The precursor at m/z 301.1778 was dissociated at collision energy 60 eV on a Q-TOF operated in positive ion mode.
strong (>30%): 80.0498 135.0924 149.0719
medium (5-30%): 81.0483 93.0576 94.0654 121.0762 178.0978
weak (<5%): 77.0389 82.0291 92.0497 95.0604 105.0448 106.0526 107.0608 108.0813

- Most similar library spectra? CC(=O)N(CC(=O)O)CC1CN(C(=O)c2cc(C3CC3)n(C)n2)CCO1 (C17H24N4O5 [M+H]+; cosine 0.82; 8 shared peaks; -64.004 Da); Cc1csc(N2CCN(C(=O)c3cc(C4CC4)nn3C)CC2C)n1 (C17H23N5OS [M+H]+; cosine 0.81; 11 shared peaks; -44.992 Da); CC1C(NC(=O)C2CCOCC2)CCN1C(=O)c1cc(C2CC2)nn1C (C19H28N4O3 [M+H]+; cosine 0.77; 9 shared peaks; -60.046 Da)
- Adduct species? [M+H]+
- Possible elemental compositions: C15H20N6O (+2.2 ppm), C15H28N2S2 (+3.8 ppm), C20H22F2 (+5.2 ppm), C10H20F4N6 (+6.5 ppm), C17H29ClS (+8.9 ppm); 22 CHNOPSFCl formulas within 10 ppm
- Predicted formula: C15H20N6O
- For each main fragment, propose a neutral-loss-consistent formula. 178.0978 C9H12N3O+, 149.0719 C8H9N2O+, 121.0762 C7H9N2+, 105.0448 C6H5N2+, 95.0604 C5H7N2+, 94.0654 C6H8N+, 93.0576 C6H7N+, 80.0498 C5H6N+
- Identify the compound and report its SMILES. Cn1nc(C(=O)N2CCCC(n3ccnn3)C2)cc1C1CC1
